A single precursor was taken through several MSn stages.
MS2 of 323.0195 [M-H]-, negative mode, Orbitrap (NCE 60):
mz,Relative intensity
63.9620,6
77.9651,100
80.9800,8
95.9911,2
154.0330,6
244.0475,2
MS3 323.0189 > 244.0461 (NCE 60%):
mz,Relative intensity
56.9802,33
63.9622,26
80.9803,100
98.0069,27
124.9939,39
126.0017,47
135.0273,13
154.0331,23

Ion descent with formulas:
C10H15N2O4S3- -(HNO2S)-> C10H14NO2S2-
Question: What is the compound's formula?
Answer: C10H16N2O4S3
Question: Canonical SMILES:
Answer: CCNC1CC(C)S(=O)(=O)c2sc(S(N)(=O)=O)cc21
Question: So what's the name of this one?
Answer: dorzolamide
